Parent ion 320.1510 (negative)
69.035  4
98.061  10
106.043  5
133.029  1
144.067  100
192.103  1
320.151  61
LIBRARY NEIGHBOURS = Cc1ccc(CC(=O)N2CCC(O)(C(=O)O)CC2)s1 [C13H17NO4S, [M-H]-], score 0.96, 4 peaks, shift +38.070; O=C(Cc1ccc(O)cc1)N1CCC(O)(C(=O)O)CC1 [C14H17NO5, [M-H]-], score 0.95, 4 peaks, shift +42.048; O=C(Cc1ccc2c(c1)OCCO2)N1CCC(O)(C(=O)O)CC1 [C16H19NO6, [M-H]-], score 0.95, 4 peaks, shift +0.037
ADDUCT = [M-H]-
NEUTRAL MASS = 321.1576
FORMULA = C17H23NO5
SMILES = O=C(Cc1ccccc1OC(C)C)N1CCC(O)(C(=O)O)CC1
NAME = 4-hydroxy-1-{2-[2-(propan-2-yloxy)phenyl]acetyl}piperidine-4-carboxylic acid
INSTRUMENT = Bruker timsTOF Pro 2
COLLISION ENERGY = 20/40/60 eV combined
CCS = 180.4
